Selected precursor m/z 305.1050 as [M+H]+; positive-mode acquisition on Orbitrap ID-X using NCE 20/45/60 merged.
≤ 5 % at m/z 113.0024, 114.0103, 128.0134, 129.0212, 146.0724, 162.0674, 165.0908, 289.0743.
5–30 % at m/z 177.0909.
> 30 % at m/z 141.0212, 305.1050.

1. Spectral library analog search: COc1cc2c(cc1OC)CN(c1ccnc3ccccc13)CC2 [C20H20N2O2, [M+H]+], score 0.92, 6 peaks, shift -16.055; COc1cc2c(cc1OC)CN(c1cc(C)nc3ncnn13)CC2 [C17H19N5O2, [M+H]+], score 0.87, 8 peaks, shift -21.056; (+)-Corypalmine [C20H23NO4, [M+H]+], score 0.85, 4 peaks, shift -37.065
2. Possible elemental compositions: C16H17ClN2O2 (-0.4 ppm), C14H21FO2S2 (+3.4 ppm), C11H17ClF4N2O (+3.8 ppm), C13H18ClFN2O3 (-4.2 ppm); 24 CHNOPSFCl formulas within 5 ppm
3. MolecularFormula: C16H17ClN2O2
4. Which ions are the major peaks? 289.0743 C15H14ClN2O2+, 177.0909 C11H13O2+, 141.0212 C6H6ClN2+, 114.0103 C5H5ClN+
5. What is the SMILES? COc1cc2c(cc1OC)CN(c1ccncc1Cl)CC2
